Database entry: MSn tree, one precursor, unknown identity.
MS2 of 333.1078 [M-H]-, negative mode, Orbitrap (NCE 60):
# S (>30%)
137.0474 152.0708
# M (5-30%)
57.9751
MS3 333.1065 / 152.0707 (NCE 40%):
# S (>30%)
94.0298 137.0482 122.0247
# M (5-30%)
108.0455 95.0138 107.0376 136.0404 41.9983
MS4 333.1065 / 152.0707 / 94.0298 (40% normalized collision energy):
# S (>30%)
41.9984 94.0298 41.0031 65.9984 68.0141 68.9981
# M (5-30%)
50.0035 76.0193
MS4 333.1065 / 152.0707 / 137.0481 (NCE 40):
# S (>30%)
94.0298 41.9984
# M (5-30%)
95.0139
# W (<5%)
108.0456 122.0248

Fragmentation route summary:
C17H18FN2O2S-, minus C9H8FNS gives C8H10NO2-, minus C3H6O gives C5H4NO-
C17H18FN2O2S-, minus C9H8FNS gives C8H10NO2-, minus CH3 gives C7H7NO2-
Identify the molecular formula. C17H19FN2O2S. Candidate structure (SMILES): COc1cc(NC(=S)NCCc2ccc(F)cc2)cc(OC)c1.
